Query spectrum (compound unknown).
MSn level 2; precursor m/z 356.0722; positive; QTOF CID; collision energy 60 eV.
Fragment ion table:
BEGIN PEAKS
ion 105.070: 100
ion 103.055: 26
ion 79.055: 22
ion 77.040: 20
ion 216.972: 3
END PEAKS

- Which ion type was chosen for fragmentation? [M+NH4]+
- Best-fit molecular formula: C16H15ClO4S
- SMILES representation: O=S(=O)(CCc1ccccc1)c1cc2c(cc1Cl)OCCO2
